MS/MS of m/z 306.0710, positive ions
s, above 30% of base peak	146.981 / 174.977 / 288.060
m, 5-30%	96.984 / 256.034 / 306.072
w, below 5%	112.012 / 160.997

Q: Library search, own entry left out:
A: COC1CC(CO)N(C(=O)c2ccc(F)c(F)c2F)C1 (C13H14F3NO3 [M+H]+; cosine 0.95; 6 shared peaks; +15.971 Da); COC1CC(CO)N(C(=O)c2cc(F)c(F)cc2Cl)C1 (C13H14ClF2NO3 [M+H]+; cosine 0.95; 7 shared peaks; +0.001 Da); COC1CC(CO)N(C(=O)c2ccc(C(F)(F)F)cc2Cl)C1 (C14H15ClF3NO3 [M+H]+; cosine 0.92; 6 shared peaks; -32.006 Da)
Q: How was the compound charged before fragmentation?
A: [M+H]+
Q: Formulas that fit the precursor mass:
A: C7H20N3O4PS2 (+1.4 ppm), C13H14ClF2NO3 (+2.3 ppm), C11H16ClF4NS (+3.0 ppm), C16H10F3NO2 (-8.7 ppm); 57 CHNOPSFCl formulas within 10 ppm
Q: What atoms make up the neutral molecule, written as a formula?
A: C13H14ClF2NO3
Q: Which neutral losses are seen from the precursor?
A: H2O (water) to 288.060
Q: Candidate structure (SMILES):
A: COC1CC(CO)N(C(=O)c2cc(F)c(Cl)cc2F)C1
Q: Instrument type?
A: Bruker timsTOF Pro 2
Q: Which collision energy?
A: stepped 20/40/60 eV
Q: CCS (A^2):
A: 161.9
